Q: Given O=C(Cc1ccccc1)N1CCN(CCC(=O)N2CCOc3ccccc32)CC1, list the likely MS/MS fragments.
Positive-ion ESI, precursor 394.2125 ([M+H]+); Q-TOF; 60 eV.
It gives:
INTENSE, > 30 %: m/z 91.055; 99.092
MODERATE, 5–30 %: m/z 70.066; 162.092; 188.107; 84.069
FAINT, ≤ 5 %: m/z 217.134; 82.066
